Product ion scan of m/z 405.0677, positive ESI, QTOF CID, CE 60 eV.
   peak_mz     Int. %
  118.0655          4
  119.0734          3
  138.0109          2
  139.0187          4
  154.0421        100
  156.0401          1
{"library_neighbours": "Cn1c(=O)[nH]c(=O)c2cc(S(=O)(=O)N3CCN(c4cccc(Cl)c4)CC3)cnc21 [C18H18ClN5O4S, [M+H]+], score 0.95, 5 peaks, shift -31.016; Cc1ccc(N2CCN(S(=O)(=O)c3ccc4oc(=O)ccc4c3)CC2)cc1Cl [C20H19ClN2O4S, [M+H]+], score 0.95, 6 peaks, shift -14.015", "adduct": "[M+H]+", "candidate_formulas": "C10H19F3O11S (+1.0 ppm), C19H17ClN2O4S (+1.7 ppm), C16H19F2N2O2PS2 (+2.6 ppm), C11H12F4N4O8 (+3.2 ppm), C15H12F4N4O3S (+9.4 ppm); 253 CHNOPSFCl formulas within 10 ppm", "formula": "C19H17ClN2O4S", "smiles": "c1(S(=O)(=O)N2CCN(c3ccc(Cl)cc3)CC2)ccc2oc(=O)ccc2c1"}
